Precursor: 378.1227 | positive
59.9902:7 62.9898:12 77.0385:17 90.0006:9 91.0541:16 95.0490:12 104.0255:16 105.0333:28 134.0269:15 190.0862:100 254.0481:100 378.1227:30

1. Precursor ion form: [M+H]+
2. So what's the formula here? C16H19N5O4S
3. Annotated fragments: 254.0481 C11H12NO4S+; 105.0333 C7H5O+; 77.0385 C6H5+
4. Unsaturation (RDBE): 10
5. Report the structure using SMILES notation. O=C(c1ccc(S(=O)(=O)N2CCOCC2)cc1)N1CC(n2nccn2)C1
6. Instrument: Orbitrap ID-X, MSn scans merged into one pseudo-MS2
7. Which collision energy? stepped or merged NCE 20/30/40/60
